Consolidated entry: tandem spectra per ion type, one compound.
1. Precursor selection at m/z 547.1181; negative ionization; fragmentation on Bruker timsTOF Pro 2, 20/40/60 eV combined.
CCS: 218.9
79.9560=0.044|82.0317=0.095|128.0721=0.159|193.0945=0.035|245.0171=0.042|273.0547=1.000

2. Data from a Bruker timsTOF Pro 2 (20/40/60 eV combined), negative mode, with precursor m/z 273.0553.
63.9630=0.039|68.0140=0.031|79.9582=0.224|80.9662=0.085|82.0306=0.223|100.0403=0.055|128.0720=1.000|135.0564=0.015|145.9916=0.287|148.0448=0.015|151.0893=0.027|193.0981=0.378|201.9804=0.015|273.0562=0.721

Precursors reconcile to 274.0627 from 547.1181 as [2M-H]-; 274.0626 from 273.0553 as [M-H]-.
Formula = C10H14N2O5S
Fragments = from the [M-H]- precursor, 145.9916 C4H4NO3S-, 128.0720 C6H10NO2-, 100.0403 C4H6NO2-, 82.0306 C4H4NO-, 79.9582 O3S-
Smiles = O=C(O)CN(C1CCC1)S(=O)(=O)Cc1ccon1
